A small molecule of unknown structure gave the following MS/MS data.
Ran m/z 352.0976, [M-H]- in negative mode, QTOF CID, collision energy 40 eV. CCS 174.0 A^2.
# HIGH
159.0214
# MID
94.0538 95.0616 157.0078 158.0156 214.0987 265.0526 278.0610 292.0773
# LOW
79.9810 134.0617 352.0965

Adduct [M-H]- -> M = 352.0976 + 1.0073 = 353.1049 Da
Taking C15H19N3O5S from the 95 candidates at 10 ppm (+0.9 ppm error, RDBE 8).
Top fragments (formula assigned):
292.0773 C13H14N3O3S-, loss of acetic acid (C2H4O2)
278.0610 C12H12N3O3S-, loss of C3H6O2 (methyl acetate or propionic acid)
158.0156 C5H6N2O2S-, loss of C10H12NO3
157.0078 C5H5N2O2S-, loss of C10H13NO3
95.0616 C5H7N2-, loss of C10H11NO5S
94.0538 C5H6N2-, loss of C10H12NO5S
79.9810 H2NO2S-, loss of C15H16N2O3
On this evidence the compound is 3-[3-(1,5-dimethyl-1H-pyrazole-4-sulfonamido)-4-methoxyphenyl]propanoic acid (C15H19N3O5S), SMILES C(CC(=O)O)c1ccc(OC)c(NS(=O)(=O)c2cnn(C)c2C)c1.
A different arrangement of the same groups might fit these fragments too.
